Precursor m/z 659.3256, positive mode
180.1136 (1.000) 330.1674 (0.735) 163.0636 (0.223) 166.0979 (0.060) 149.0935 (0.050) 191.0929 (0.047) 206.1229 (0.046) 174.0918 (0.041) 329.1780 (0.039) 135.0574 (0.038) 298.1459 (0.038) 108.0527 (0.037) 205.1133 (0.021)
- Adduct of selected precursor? [2M+H]+
- Elemental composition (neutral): C15H19N7O2
- Please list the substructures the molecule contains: methoxy, pyrimidine
- Give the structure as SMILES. COCc1nc(C)cc(N(C)Cc2nnc3c(=O)n(C)ccn23)n1
- Instrument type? Bruker timsTOF Pro 2
- Which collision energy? 60 eV
- CCS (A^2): 296.2
